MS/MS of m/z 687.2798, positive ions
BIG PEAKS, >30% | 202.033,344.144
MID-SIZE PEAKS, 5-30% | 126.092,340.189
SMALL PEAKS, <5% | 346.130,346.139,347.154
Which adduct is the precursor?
[2M+H]+
Candidate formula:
C18H21N3O2S
Putative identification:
4-{1-[4-(2-methyl-1,3-thiazol-4-yl)benzoyl]azetidin-3-yl}morpholine
Structure, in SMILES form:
Cc1nc(-c2ccc(C(=O)N3CC(N4CCOCC4)C3)cc2)cs1
MS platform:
Bruker timsTOF Pro 2
Energy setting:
20/40/60 eV combined
Collision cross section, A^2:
267.4
